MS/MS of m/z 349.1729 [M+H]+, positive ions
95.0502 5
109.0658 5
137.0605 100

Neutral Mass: 348.1649
Candidate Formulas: C19H22F2N2O2 (+2.0 ppm), C14H20F4N6 (-8.4 ppm), C9H26FN6O5P (-8.6 ppm), C9H26ClFN8OS (+9.6 ppm); 56 CHNOPSFCl formulas within 10 ppm
Formula: C19H22F2N2O2
Precursor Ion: C19H23F2N2O2+
Fragments: 137.0605 C8H9O2+
Rdbe: 9
Groups: amide; aniline nitrogen; benzene ring; pyrrolidine; furan; aryl fluoride
Smiles: Cc1oc(C)c(C(=O)NCC2CCN(c3ccc(F)c(F)c3)C2)c1C
Instrument: Bruker timsTOF Pro 2
Collision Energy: 40 eV
Ccs: 181.9
